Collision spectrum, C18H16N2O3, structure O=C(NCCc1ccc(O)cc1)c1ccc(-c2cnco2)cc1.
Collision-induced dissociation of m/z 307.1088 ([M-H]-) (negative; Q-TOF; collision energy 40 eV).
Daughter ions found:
m/z=65.999 | intensity=0.044 | assignment=C3NO- / m/z=93.036 | intensity=0.118 | assignment=C6H5O- / m/z=107.050 | intensity=0.035 | assignment=C7H7O- / m/z=115.042 | intensity=0.068 / m/z=116.051 | intensity=0.036 | assignment=C8H6N- / m/z=144.046 | intensity=1.000 | assignment=C9H6NO- / m/z=157.040 | intensity=0.040 | assignment=C9H5N2O- / m/z=187.051 | intensity=0.314 | assignment=C10H7N2O2-
